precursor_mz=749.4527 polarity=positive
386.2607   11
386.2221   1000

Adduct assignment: [2M+Na]+. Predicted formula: C20H30FN3O2. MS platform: Bruker timsTOF Pro 2. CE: 40 eV. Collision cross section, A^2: 269.6.
